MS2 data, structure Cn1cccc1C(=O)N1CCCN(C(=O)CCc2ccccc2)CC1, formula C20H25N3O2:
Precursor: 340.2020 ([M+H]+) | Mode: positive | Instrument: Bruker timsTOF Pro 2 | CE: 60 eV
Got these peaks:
80.0503 19 C5H6N+
91.0554 3 C7H7+
99.0562 2
105.0706 7 C8H9+
108.0450 100 C6H6NO+
CCS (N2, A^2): 175.0
